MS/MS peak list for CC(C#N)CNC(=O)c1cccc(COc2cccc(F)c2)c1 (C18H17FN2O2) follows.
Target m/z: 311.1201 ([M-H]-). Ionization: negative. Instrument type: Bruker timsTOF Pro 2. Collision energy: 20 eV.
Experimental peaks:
m/z,height
111.0249,2
120.0456,7
123.0247,3
133.0530,2
148.0403,25
200.0958,16
224.0717,2
226.0676,2
244.0781,49
256.0790,3
311.1206,100
